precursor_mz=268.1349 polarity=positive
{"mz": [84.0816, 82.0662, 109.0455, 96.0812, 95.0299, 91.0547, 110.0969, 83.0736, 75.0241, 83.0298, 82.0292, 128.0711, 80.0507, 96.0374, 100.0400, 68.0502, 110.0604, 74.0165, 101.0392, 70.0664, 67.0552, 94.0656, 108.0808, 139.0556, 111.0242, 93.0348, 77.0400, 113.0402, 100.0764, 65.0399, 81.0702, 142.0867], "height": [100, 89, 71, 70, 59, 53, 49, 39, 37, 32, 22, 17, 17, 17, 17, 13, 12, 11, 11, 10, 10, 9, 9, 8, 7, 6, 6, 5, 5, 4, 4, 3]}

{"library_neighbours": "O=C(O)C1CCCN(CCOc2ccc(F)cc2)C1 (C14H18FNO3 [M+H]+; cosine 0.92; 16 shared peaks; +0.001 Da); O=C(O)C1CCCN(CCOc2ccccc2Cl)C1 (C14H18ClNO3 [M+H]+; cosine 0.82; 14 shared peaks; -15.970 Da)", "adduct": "[M+H]+", "candidate_formulas": "C7H18FN7OS (-0.5 ppm), C14H18FNO3 (+2.1 ppm), C12H20F3NS (+2.9 ppm), C10H17N7S (+3.8 ppm), C9H21N3O4S (+8.8 ppm); 16 CHNOPSFCl formulas within 10 ppm", "formula": "C14H18FNO3", "diagnostic_ions": "109.0455 = fluorobenzyl; 84.0816 = tetrahydropyridinium (piperidine type)", "rdbe": "6", "name": "1-[2-(2-fluorophenoxy)ethyl]piperidine-3-carboxylic acid", "smiles": "O=C(O)C1CCCN(CCOc2ccccc2F)C1", "instrument": "Bruker timsTOF Pro 2", "collision_energy": "60 eV", "ccs": "158.9"}
